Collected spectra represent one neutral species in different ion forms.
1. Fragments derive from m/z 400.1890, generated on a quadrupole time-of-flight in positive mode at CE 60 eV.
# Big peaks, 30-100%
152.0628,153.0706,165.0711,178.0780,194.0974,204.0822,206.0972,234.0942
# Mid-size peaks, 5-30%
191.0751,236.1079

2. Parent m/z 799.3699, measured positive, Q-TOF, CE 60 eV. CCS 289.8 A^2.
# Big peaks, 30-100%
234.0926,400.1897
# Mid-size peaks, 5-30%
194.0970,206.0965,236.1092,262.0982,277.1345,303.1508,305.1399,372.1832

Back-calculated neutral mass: 399.1817 from 400.1890 as [M+H]+, 399.1813 from 799.3699 as [2M+H]+.
Q: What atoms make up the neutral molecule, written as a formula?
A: C22H21N7O
Q: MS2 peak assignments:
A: from the [M+H]+ precursor, 153.0706 C12H9+; 152.0628 C12H8+
Q: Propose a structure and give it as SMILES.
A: Cc1c(C(=O)N2CCn3cnnc3C2C)nnn1-c1ccc(-c2ccccc2)cc1
